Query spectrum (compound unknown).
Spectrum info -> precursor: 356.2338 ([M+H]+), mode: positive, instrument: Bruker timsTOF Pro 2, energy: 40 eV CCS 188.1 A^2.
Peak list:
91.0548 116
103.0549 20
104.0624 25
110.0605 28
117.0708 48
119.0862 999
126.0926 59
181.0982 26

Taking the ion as [M+H]+, the neutral mass is 356.2338 - 1.0073 = 355.2265 Da.
Filtering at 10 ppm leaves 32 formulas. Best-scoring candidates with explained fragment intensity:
C21H29N3O2 +1.5 ppm, 100%
C18H30FN3O3 -1.7 ppm, 100%
C19H34NO3P -3.1 ppm, 100%
C14H26FN9O +5.9 ppm, 100%
Fragment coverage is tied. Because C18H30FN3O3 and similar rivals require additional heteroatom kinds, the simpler C21H29N3O2 is chosen (+1.5 ppm; RDBE 9).
Fragment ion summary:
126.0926 C7H12NO+, loss of C14H18N2O
119.0862 C9H11+, loss of C12H19N3O2
117.0708 C9H9+, loss of C12H21N3O2
91.0548 C7H7+, loss of C14H23N3O2; benzyl/tropylium
The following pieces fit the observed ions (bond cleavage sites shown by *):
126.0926 *c1c(CC)noc1CC
119.0862 *Cc1ccc(CC)cc1
117.0708 *Cc1ccc(CC)cc1
Assigned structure o1nc(CC)c(CNC(=O)N(Cc2ccc(CC)cc2)C2CC2)c1CC; molecular formula C21H29N3O2.
